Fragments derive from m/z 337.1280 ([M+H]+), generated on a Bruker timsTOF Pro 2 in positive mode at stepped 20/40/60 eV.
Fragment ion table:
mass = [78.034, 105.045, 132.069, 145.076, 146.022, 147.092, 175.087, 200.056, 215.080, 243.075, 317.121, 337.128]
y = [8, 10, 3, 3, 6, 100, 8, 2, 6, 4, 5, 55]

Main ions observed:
317.121 C16H15F2N4O+; 243.075 C11H10F3N2O+; 215.080 C10H10F3N2+; 175.087 C10H11N2O+; 147.092 C9H11N2+; 146.022 C6H3F3N+; 105.045 C6H5N2+; 78.034 C5H4N+
Give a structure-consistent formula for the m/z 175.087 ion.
C10H11N2O+
Which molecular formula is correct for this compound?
C16H15F3N4O
List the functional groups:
lactam; aniline nitrogen; pyridine; trifluoromethyl
What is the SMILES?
O=C1C(Nc2ccc(C(F)(F)F)cn2)CCCN1c1cccnc1
Compound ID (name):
1-(pyridin-3-yl)-3-{[5-(trifluoromethyl)pyridin-2-yl]amino}piperidin-2-one
